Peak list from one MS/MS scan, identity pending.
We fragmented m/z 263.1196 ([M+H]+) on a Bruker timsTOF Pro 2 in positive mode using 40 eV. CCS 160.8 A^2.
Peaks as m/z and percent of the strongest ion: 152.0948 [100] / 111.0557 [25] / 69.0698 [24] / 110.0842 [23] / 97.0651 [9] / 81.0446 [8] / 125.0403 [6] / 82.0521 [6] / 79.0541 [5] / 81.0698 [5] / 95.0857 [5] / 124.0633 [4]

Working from [M+H]+: M = 263.1196 - 1.0073 = 262.1123 Da.
Considering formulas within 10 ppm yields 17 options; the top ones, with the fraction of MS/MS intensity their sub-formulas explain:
C7H15FN8S -0.5 ppm, 100%
C14H15FN2O2 +2.2 ppm, 100%
C11H16F2N2O3 -2.2 ppm, 100%
C9H16ClFN6 +5.4 ppm, 100%
C17H14N2O +6.5 ppm, 100%
Fragment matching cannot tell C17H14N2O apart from C14H15FN2O2; the correct formula is C14H15FN2O2 (+2.2 ppm, RDBE 8).
Which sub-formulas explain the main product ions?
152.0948 C8H12N2O+, loss of C6H4FO
111.0557 C5H7N2O+, loss of C9H9FO
110.0842 C6H10N2+, loss of C8H6FO2
81.0446 C4H5N2+, loss of C10H11FO2
69.0698 C5H9+, loss of C9H7FN2O2
Interpreted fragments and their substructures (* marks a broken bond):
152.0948 *Cc1nnc(C2CCCC2)o1
69.0698 *C1CCCC1
Verdict: Fc1ccccc1OCc1nnc(C2CCCC2)o1 (formula C14H15FN2O2).
